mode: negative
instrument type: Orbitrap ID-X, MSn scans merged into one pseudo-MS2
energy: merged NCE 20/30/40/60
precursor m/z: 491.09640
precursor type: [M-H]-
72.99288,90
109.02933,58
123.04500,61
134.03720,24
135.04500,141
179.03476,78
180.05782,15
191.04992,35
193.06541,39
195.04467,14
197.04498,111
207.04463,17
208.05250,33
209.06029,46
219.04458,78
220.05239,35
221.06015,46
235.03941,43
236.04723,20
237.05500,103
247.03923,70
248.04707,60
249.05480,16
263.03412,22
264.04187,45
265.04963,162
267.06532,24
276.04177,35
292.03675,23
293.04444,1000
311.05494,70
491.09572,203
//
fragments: 293.04444 C17H9O5-, 265.04963 C16H9O4-, 237.05500 C15H9O3-, 197.04498 C9H9O5-, 135.04500 C8H7O2-
formula: C26H20O10
class: Phenylpropanoids and polyketides / 2-arylbenzofuran flavonoids
np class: Shikimates and Phenylpropanoids / Lignans
groups: carboxylic acid; ester; phenol; benzene ring; furan
smiles: c1c(-c2ccc(O)c(O)c2)oc2c(O)ccc(C=CC(=O)OC(Cc3ccc(O)c(O)c3)C(=O)O)c12
name: Salvianolic acid C
main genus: Salvia
